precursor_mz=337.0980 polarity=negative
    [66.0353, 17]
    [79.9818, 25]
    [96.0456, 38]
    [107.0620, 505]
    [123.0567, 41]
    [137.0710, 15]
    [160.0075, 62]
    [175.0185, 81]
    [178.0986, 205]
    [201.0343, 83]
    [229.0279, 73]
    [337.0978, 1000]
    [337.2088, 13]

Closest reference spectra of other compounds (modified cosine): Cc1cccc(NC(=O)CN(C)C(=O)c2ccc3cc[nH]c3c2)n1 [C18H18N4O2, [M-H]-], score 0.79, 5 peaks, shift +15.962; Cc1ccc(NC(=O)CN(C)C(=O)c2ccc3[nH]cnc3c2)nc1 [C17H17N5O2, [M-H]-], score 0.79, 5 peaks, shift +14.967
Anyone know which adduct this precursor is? [M-H]-
What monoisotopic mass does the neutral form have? 338.1049
Empirical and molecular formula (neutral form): C14H18N4O4S
Deduced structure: Cc1cccc(NC(=O)C(C)NS(=O)(=O)c2c(C)noc2C)n1
MS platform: Bruker timsTOF Pro 2
Which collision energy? stepped 20/40/60 eV
CCS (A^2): 177.6
